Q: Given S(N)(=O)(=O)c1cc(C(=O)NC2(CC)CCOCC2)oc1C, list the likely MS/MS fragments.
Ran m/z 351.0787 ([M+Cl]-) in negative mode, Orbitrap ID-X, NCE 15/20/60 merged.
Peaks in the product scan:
tall [>30%]: 79.9806; 283.0843; 315.1028 [C13H19N2O5S-]
medium [5-30%]: 61.9700; 351.0797
